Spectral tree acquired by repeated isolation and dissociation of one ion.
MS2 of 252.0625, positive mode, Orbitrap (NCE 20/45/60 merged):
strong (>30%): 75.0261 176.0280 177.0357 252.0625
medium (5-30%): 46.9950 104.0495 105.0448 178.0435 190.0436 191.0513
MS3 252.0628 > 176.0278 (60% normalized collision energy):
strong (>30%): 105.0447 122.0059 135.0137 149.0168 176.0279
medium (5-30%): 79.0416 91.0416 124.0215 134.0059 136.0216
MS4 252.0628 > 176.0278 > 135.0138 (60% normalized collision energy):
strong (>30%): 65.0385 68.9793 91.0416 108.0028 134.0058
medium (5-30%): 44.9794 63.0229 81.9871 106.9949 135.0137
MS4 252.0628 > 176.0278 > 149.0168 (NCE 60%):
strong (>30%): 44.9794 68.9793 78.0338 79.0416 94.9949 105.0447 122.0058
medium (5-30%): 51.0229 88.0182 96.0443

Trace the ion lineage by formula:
C11H14N3S2+ -(C3H8S)-> C8H6N3S+ -(CHN2)-> C7H5NS+
C11H14N3S2+ -(C3H8S)-> C8H6N3S+ -(CHN)-> C7H5N2S+
Adduct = [M+H]+
Formula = C11H13N3S2
Smiles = CSCCNc1nc(-c2cccnc2)cs1
